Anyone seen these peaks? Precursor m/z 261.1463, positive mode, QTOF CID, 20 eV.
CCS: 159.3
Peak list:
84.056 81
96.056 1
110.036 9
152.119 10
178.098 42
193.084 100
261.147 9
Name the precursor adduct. [M+H]+
What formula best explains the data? C12H16N6O
Proposed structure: CC(C1CC1)n1nccc1NC(=O)Nc1cc[nH]n1
